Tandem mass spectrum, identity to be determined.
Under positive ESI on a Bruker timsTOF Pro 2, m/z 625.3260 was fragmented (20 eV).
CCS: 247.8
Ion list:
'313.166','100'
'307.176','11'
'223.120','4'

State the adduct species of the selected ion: [2M+H]+
Determine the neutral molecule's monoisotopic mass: 312.1586
Ion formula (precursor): C34H41N8O4+
Can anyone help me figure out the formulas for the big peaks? 313.166 C17H21N4O2+; 223.120 C10H15N4O2+
Fragment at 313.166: C17H21N4O2+
Identify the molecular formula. C17H20N4O2
What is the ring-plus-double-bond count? 10
Substructures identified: amide; lactam; benzene ring; pyrazole
Any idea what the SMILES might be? C(=O)(c1cc(C)n[nH]1)N(C)C1CCCN(c2ccccc2)C1=O
